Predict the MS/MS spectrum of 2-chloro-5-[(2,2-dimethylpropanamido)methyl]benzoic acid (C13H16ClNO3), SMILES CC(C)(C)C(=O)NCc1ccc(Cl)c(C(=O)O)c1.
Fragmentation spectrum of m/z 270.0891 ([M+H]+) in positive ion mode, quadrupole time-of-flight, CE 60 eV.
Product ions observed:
m/z 77.0388: 100 C6H5+, m/z 133.0281: 38 C8H5O2+,
m/z 105.0340: 37 C7H5O+, m/z 89.0388: 17 C7H5+,
m/z 169.0043: 6 C8H6ClO2+, m/z 123.0003: 6 C7H4Cl+,
m/z 125.0169: 5 C7H6Cl+, m/z 104.0495: 3 C7H6N+,
m/z 99.0005: 3, m/z 75.0240: 3 C6H3+
Ion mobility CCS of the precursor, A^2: 165.3
